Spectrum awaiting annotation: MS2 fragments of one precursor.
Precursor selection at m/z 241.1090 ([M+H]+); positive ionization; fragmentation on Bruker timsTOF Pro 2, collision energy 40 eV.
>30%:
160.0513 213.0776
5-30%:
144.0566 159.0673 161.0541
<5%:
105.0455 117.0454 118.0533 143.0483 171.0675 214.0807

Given [M+H]+, one obtains M = 241.1090 - 1.0073 = 240.1017 Da.
There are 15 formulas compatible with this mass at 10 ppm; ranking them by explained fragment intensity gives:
C13H12N4O +2.6 ppm, 95%
C5H14ClFN8 +1.4 ppm, 54%
C8H12F4N4 +8.0 ppm, 26%
C9H17FO6 +3.4 ppm, 25%
C13H12N4O explains the most fragment signal, so it is taken as the formula (+2.6 ppm, 10 rings plus double bonds).
Assign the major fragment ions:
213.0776 C11H9N4O+, loss of ethylene (C2H4)
171.0675 C9H7N4+, loss of C4H6O
159.0673 C8H7N4+, loss of C5H6O
117.0454 C7H5N2+, loss of C6H8N2O
105.0455 C6H5N2+, loss of C7H8N2O
Interpreted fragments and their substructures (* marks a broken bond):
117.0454 *c1ccnc2[nH]ccc12
Note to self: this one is c1cc(-c2noc(C3CCC3)n2)c2cc[nH]c2n1, C13H12N4O.
